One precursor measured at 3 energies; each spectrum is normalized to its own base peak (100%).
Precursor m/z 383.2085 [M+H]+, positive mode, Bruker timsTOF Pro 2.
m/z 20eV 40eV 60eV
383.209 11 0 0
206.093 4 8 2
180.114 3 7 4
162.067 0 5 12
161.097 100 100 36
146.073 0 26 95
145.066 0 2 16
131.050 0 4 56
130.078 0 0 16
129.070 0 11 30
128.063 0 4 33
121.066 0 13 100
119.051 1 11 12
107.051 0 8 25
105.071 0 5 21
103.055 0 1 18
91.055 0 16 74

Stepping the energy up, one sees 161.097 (C11H13O+) lose its lead to 121.066 (C8H9O+).
1. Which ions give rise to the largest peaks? 162.067 C8H8N3O+, 161.097 C11H13O+, 146.073 C8H8N3+, 145.066 C10H9O+, 131.050 C9H7O+, 130.078 C10H10+, 129.070 C10H9+, 128.063 C10H8+
2. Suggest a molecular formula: C21H26N4O3
3. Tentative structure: N(C(=O)Nc1cccnc1N1CCOCC1)C(c1ccc(OC)cc1)C1CC1
